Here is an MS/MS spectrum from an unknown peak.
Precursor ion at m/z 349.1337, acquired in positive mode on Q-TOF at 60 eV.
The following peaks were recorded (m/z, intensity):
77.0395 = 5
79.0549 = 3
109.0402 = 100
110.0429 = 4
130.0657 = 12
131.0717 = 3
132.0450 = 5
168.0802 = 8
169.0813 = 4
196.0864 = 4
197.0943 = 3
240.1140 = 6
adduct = [M+H]+
formula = C16H20N4O3S
name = N,N-dimethyl-1-(1-methyl-1H-pyrazole-5-carbonyl)-1,2,3,4-tetrahydroquinoline-6-sulfonamide
smiles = CN(C)S(=O)(=O)c1ccc2c(c1)CCCN2C(=O)c1ccnn1C
